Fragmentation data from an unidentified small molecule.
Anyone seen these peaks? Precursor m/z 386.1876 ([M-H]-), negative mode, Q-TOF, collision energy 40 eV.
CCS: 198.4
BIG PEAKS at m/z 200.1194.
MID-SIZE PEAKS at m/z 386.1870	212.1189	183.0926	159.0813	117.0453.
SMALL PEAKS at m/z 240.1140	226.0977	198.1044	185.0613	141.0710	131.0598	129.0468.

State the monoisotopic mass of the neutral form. 387.1947
Identify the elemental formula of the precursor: C24H24N3O2-
Predicted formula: C24H25N3O2
Sum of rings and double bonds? 14
Can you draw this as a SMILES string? O1CCC2(CC2C(=O)N2CCCCC2c2nc3ccccc3[nH]2)c2ccccc21
Compound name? 2-[1-({2,3-dihydrospiro[1-benzopyran-4,1'-cyclopropan]-3'-yl}carbonyl)piperidin-2-yl]-1H-1,3-benzodiazole
